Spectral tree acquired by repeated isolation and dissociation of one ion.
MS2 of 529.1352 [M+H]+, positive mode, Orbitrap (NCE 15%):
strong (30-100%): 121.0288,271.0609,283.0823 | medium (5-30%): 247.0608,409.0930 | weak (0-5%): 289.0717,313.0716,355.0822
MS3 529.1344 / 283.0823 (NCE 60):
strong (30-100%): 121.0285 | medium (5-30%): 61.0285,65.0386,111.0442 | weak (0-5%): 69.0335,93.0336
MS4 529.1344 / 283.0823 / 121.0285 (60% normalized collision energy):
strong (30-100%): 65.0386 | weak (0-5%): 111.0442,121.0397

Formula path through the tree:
C26H25O12+, minus C13H10O5 gives C13H15O7+, minus C6H10O5 gives C7H5O2+
Top-ranked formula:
C26H24O12
Class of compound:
Carbohydrates and carbohydrate conjugates
Give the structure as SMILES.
O=C(OC1C(c2c(O)cc(O)c(C(=O)c3ccc(O)cc3)c2O)OC(CO)C(O)C1O)c1ccc(O)cc1
Compound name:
3-[2-O-(4-Hydroxybenzoyl)-beta-D-glucopyranosyl]-2,4,4',6-tetrahydroxybenzophenone
